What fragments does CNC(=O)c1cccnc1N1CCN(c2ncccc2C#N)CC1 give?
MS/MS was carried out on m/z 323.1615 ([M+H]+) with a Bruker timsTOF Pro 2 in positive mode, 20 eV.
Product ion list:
146.0720 ... 16 (C8H8N3+)
173.0716 ... 5 (C10H9N2O+)
178.0982 ... 5 (C9H12N3O+)
266.1044 ... 2 (C14H12N5O+)
274.1097 ... 3 (C16H12N5+)
275.0970 ... 3
292.1202 ... 100 (C16H14N5O+)
323.1620 ... 40 (C17H19N6O+)
